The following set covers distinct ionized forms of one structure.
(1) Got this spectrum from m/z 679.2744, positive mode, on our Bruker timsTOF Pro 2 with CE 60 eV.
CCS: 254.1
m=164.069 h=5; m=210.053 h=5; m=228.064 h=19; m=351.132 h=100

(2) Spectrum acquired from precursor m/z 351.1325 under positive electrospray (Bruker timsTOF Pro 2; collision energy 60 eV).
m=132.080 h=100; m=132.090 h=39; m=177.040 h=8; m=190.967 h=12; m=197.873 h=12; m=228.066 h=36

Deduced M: 328.1426 from 679.2744 as [2M+Na]+; 328.1433 from 351.1325 as [M+Na]+.
formula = C18H20N2O4
fragments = from the [2M+Na]+ precursor, 351.132 C18H20N2NaO4+; 228.064 C11H11NNaO3+; 210.053 C11H9NNaO2+; 164.069 C7H11NNaO2+
smiles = O=C(O)C1CC2CCC1N2C(=O)CN1C(=O)CCc2ccccc21
